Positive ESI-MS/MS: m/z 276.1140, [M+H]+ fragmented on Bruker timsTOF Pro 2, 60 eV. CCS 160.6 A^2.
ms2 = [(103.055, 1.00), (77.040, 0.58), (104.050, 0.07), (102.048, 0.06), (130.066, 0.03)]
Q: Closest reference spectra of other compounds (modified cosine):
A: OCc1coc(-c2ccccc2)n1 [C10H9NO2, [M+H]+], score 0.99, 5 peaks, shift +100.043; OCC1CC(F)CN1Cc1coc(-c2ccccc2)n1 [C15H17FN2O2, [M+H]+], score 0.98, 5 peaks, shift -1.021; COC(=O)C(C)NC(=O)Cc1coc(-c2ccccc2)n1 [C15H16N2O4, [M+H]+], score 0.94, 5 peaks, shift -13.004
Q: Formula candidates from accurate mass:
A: C17H13N3O (+3.1 ppm), C7H14FN9S (-3.5 ppm), C11H15F2N3O3 (-5.2 ppm); 23 CHNOPSFCl formulas within 10 ppm
Q: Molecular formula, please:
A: C17H13N3O
Q: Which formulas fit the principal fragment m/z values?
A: 104.050 C7H6N+; 77.040 C6H5+
Q: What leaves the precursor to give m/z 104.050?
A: C10H8N2O
Q: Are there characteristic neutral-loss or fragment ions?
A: 77.040 = phenyl
Q: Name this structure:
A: 2-{[(2-phenyl-1,3-oxazol-4-yl)methyl]amino}benzonitrile
Q: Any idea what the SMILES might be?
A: N#Cc1ccccc1NCc1coc(-c2ccccc2)n1
